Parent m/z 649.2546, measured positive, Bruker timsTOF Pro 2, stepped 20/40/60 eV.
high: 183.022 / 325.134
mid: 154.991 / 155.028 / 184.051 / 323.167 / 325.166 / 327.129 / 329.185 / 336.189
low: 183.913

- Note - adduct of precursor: [2M+H]+
- Give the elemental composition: C16H21ClN2O3
- Which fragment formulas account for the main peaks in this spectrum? 155.028 C8H8ClO+; 154.991 C7H4ClO2+
- Putative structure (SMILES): CCOc1cc(Cl)ccc1C(=O)N1CC2OCCN(C)C2C1
- Annotated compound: (4aS,7aR)-6-(4-chloro-2-ethoxybenzoyl)-4-methyl-octahydropyrrolo[3,4-b][1,4]oxazine
